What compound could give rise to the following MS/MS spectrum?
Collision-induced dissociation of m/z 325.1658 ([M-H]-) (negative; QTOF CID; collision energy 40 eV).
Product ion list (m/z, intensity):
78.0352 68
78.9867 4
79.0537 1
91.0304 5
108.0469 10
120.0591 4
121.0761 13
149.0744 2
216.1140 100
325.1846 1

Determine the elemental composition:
C18H22N4O2
Putative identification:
3-{3-[(pyridin-4-yl)methoxy]pyrrolidine-1-carbonyl}-4,5,6,7-tetrahydro-2H-indazole
Molecular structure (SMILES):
O=C(c1[nH]nc2c1CCCC2)N1CCC(OCc2ccncc2)C1
